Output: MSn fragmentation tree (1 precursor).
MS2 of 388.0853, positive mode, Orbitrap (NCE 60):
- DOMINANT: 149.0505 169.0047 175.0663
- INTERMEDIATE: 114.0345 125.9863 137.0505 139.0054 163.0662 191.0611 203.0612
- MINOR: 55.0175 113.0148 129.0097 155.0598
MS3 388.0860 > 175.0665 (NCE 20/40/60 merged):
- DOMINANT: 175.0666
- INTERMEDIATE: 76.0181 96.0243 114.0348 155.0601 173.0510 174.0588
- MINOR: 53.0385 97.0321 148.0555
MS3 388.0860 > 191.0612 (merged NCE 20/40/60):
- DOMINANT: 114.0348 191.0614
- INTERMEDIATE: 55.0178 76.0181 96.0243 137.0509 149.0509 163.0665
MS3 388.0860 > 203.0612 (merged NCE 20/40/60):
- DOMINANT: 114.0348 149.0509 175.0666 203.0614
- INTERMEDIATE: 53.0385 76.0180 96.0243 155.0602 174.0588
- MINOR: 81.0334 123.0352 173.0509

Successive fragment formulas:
C19H16ClFN3O3+ -(C9H8ClNO3)-> C10H8FN2+
C19H16ClFN3O3+ -(C9H8ClNO2)-> C10H8FN2O+
C19H16ClFN3O3+ -(C8H8ClNO2)-> C11H8FN2O+
Precursor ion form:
[M+H]+
What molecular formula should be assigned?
C19H15ClFN3O3
Top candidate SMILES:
COc1ccc(Cl)cc1C(=O)N1CCc2nc3ccc(F)cn3c(=O)c2C1
